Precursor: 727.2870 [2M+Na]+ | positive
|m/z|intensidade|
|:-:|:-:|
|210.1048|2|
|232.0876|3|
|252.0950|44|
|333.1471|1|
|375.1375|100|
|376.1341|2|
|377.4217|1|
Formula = C15H21FN6OS
Groups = tertiary amine, urea, pyrrolidine, pyrazole, thiazole
Smiles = N(C(=O)NCC1CC(F)CN1Cc1csc(C)n1)c1ccn(C)n1
Instrument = Bruker timsTOF Pro 2
Collision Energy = stepped 20/40/60 eV
Ccs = 247.8
